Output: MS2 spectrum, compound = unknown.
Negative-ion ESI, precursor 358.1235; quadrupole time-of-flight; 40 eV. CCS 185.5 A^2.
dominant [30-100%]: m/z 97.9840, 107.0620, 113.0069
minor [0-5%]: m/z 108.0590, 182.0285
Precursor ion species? [M-H]-
Which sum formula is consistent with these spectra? C18H21N3O3S
Inferred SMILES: COc1csc(C(=O)N2CCCC(C(=O)Nc3ccc(C)cn3)C2)c1
